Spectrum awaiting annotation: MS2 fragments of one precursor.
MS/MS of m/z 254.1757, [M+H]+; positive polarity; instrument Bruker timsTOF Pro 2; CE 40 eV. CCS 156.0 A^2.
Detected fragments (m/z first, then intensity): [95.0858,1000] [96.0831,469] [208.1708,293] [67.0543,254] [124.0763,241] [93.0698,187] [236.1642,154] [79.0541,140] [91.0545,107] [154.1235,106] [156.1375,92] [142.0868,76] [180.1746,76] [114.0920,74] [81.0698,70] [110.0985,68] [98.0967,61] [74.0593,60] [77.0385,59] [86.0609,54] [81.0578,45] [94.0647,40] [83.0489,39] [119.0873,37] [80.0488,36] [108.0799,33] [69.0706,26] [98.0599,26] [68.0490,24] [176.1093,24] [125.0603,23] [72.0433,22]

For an [M+H]+ ion, the uncharged species has mass 254.1757 - 1.0073 = 253.1684 Da.
Neutral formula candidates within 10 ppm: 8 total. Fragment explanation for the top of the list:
C14H23NO3 +2.5 ppm, 85%
C8H24N5O2P +6.6 ppm, 26%
C12H20FN5 -7.3 ppm, 76%
C7H20FN7O2 +8.6 ppm, 27%
In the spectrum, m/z 236.1642 is attributed to C14H22NO2+ from C14H23NO3, which C12H20FN5 cannot reproduce.
In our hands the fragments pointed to C14H23NO3: +2.5 ppm, RDBE 4.
Explaining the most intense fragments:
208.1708 C13H22NO+, loss of CH2O2
124.0763 C7H10NO+, loss of C7H14O2
96.0831 C6H10N+, loss of C8H14O3
95.0858 C7H11+, loss of C7H13NO3
67.0543 C5H7+, loss of C9H17NO3
Candidate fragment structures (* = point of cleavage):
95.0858 *CC1(*)CCCCC1
67.0543 *CCCCC*
Solution: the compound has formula C14H23NO3 and SMILES C=CC(C)(O)C(=O)N1CCOC2(CCCCC2)C1.
Stereo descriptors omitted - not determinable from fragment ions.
